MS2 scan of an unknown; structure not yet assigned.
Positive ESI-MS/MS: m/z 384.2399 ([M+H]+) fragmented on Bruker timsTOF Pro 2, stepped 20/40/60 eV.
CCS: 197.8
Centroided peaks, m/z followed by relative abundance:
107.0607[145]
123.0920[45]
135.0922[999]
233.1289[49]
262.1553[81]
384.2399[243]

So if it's [M+H]+, the molecule itself is 384.2399 - 1.0073 = 383.2326 Da.
formula_candidates=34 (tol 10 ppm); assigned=C21H29N5O2; error=+1.3 ppm; rdbe=10
Major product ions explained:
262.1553 C14H20N3O2+, loss of C7H10N2
233.1289 C13H17N2O2+, loss of C8H13N3
135.0922 C8H11N2+, loss of C13H19N3O2
123.0920 C7H11N2+, loss of C14H19N3O2
107.0607 C6H7N2+, loss of C15H23N3O2
Rough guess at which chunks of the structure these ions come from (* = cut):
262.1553 *CNC(=O)C1C2CCC1(c1ccnn1CCOC)C2
233.1289 *C(=O)C1C2CCC1(c1ccnn1CCOC)C2
135.0922 *Cc1cnn2c1CCCC2
123.0920 *c1cnn2c1CCCC2
Structure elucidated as COCCn1nccc1C12CCC(C1)C2C(=O)NCc1cnn2c1CCCC2; its formula is C21H29N5O2.
